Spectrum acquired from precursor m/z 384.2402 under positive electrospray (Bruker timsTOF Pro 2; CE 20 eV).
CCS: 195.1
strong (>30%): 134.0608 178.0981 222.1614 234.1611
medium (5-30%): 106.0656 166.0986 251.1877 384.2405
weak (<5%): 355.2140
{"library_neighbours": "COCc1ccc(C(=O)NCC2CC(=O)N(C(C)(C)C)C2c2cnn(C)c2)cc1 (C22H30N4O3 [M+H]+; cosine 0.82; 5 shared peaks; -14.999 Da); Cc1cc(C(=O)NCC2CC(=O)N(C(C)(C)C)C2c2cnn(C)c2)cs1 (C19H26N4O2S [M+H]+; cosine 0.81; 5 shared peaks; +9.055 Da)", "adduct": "[M+H]+", "formula": "C21H29N5O2", "smiles": "Cn1cc(C2C(CNC(=O)c3cc[nH]c3C3CC3)CC(=O)N2C(C)(C)C)cn1"}
